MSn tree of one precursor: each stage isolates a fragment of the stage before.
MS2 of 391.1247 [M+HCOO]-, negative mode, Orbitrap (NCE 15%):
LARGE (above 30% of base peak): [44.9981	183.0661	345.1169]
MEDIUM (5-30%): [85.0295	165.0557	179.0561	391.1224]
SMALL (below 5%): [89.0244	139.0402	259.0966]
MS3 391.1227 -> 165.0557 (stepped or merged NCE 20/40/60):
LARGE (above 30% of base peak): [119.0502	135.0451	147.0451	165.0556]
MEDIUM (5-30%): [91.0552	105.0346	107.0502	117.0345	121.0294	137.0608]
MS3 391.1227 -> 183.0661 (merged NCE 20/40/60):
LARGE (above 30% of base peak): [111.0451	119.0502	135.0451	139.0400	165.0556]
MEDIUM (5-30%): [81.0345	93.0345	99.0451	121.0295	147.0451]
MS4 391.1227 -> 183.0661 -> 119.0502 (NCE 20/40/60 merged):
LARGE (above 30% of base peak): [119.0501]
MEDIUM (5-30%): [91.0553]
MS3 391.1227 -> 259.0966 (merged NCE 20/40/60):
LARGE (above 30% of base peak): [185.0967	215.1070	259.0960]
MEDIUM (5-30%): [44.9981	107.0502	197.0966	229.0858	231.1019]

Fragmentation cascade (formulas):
C16H23O11- -(C7H14O8)-> C9H9O3-
C16H23O11- -(C7H12O7)-> C9H11O4- -(CH4O3)-> C8H7O-
Formula	C15H22O9
Class	Terpene glycosides
Smiles	OCC1=CC(O)C2C=COC(OC3OC(CO)C(O)C(O)C3O)C12
Name	Aucubin
